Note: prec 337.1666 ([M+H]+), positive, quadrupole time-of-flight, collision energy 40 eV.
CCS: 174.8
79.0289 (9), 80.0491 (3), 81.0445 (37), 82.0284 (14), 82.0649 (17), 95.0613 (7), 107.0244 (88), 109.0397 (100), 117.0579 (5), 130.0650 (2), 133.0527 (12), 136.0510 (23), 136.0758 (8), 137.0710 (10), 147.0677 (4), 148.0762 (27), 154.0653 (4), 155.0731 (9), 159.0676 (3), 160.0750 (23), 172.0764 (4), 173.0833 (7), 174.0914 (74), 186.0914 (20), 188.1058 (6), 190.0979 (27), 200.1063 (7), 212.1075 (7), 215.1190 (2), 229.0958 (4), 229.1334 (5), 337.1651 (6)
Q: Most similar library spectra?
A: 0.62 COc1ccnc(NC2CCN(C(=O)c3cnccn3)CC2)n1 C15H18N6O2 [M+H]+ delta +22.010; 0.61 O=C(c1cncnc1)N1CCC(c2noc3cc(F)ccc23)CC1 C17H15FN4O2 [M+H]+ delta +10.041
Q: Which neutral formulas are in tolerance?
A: C19H20N4O2 (+2.1 ppm), C11H24N6O4S (+4.0 ppm), C16H24N4O2S (-8.0 ppm); 44 CHNOPSFCl formulas within 10 ppm
Q: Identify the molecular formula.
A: C19H20N4O2
Q: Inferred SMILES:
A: COc1ccc2[nH]cc(C3CCN(C(=O)c4ccnnc4)CC3)c2c1
